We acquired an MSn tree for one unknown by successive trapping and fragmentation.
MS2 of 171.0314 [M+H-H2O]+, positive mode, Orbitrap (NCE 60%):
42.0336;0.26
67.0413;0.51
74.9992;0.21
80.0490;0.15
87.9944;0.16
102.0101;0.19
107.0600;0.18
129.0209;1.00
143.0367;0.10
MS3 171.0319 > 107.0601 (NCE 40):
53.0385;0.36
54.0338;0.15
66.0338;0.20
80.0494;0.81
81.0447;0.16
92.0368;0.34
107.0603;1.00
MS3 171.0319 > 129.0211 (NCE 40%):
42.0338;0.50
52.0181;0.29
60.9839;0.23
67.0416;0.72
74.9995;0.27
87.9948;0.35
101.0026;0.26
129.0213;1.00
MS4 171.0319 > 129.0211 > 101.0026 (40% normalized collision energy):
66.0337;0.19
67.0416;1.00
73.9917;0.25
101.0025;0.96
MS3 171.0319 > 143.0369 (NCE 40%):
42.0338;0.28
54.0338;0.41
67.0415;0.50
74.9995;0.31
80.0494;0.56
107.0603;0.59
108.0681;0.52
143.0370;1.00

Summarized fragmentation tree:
C7H8ClN2O+ -(CHClO)-> C6H7N2+
C7H8ClN2O+ -(C2H2O)-> C5H6ClN2+ -(CH2N)-> C4H4ClN+
C7H8ClN2O+ -(CO)-> C6H8ClN2+
FORMULA: C7H9ClN2O2
SMILES: Cn1cc(Cl)c(CCC(=O)O)n1
